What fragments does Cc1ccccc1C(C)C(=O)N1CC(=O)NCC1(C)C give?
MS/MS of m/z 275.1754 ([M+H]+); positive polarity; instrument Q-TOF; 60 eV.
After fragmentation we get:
{"MZ": [77.039, 79.055, 91.054, 93.070, 103.054, 104.062, 115.055, 117.070, 119.086],
 "relInt": [23, 5, 100, 9, 24, 22, 14, 43, 63],
 "ann": ["C6H5+", "C6H7+", "C7H7+", "C7H9+", "C8H7+", "C8H8+", "C9H7+", "C9H9+", "C9H11+"]}
Ion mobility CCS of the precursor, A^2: 163.4
